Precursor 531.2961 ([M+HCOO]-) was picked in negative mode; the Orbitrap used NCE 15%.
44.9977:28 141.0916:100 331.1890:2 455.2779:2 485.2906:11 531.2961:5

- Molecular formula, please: C29H42O6
- Annotate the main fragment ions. 485.2906 C29H41O6-; 141.0916 C8H13O2-; 44.9977 CHO2-
- Is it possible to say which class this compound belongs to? Pregnane steroids
- Structure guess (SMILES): CC12CCC(=O)C=C1CCC1C2C(O)CC2(C)C1CCC2(O)C(=O)COC(=O)CCC1CCCC1
- Molecule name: Hydrocortisone cypionate
